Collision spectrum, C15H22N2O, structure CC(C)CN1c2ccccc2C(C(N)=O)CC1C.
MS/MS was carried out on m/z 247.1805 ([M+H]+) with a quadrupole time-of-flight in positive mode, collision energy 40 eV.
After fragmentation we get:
>30% | 146.097 [C10H12N+]
5-30% | 117.058 [C8H7N+], 118.066 [C8H8N+], 130.066 [C9H8N+], 131.073 [C9H9N+]
<5% | 91.055 [C7H7+], 105.070 [C8H9+], 106.066 [C7H8N+], 129.070 [C10H9+], 132.045 [C8H6NO+], 144.081 [C10H10N+], 146.060 [C9H8NO+], 158.097 [C11H12N+], 160.113 [C11H14N+], 202.160 [C14H20N+]
Ion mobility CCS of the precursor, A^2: 155.2
